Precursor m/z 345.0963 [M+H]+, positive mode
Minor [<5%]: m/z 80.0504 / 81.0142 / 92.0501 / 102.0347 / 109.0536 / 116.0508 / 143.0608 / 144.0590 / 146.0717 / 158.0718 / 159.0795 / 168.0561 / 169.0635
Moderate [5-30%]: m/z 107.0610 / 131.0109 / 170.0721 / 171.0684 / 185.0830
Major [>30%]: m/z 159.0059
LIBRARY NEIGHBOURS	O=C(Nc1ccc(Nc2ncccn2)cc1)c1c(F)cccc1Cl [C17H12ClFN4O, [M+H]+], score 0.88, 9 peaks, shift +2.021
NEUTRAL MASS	344.0885
CANDIDATE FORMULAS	C17H11F3N4O (+1.5 ppm), C14H17F5O2S (+6.0 ppm), C14H12N6O5 (+6.1 ppm); 99 CHNOPSFCl formulas within 10 ppm
FORMULA	C17H11F3N4O
SMILES	n1cccnc1Nc1ccc(NC(=O)c2c(F)cc(F)cc2F)cc1
NAME	2,4,6-trifluoro-N-{4-[(pyrimidin-2-yl)amino]phenyl}benzamide
INSTRUMENT	Bruker timsTOF Pro 2
COLLISION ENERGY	60 eV
CCS	183.9
